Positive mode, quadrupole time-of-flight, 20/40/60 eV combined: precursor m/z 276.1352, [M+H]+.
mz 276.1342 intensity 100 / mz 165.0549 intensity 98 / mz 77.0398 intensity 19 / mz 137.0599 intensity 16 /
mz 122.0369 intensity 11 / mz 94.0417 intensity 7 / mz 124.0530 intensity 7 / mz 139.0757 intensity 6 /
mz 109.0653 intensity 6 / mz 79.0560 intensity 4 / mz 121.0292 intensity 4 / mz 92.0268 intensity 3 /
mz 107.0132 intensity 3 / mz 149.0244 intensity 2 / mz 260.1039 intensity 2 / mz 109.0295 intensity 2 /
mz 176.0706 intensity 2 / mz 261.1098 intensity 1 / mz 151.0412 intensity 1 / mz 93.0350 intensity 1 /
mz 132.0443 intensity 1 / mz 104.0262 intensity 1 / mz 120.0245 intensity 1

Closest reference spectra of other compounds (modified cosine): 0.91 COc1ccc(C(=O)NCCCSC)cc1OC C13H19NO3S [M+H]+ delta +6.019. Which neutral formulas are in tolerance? C9H20F3N3OS (0.0 ppm), C11H18FN3O4 (-0.8 ppm), C14H17N3O3 (+3.4 ppm), C8H19F2N3O5 (-4.9 ppm); 18 CHNOPSFCl formulas within 10 ppm. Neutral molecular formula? C14H17N3O3. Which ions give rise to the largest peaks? 165.0549 C9H9O3+, 137.0599 C8H9O2+, 77.0398 C6H5+. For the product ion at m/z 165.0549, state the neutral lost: C5H9N3. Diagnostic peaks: 77.0398 = phenyl. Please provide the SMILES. CCn1cc(NC(=O)c2ccc(OC)c(OC)c2)cn1.
